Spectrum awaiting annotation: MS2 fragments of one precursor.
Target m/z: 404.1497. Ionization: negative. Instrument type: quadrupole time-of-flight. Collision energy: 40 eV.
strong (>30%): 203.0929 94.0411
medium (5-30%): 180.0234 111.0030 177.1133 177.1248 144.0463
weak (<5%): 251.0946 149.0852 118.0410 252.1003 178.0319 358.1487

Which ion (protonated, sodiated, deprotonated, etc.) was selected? [M+HCOO]-. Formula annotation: C18H22ClN5O. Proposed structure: C(C)(NC(=O)NC1CCN(c2cccnn2)CC1)c1cccc(Cl)c1.
